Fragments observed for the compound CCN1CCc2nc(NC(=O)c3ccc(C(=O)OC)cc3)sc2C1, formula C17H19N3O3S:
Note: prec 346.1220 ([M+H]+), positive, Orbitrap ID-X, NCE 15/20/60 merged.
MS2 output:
58.0650 23
103.0180 4
135.0444 6
153.0551 3
163.0394 66
289.0644 100
346.1214 7
